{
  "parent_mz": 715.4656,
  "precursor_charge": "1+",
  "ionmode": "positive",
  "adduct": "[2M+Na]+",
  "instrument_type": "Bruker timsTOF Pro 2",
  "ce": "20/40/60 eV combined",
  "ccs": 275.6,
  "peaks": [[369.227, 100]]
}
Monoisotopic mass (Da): 346.2369
Formula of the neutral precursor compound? C19H30N4O2
Compute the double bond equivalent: 7
